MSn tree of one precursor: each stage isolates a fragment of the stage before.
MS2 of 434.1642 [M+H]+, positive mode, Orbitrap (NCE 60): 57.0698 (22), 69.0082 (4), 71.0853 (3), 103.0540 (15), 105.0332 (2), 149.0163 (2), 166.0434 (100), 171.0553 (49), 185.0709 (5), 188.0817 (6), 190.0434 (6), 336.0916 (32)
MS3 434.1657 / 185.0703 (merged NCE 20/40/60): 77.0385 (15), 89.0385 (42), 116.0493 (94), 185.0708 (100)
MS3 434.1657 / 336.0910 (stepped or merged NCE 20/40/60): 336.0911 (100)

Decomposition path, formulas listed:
C23H24N5O2S+, minus C6H10O gives C17H14N5OS+
Composition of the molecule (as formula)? C23H23N5O2S
SMILES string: CC(C)(C)CC(=O)Nc1cc(-c2cccs2)nn1-c1nc(=O)cc(-c2ccccc2)[nH]1
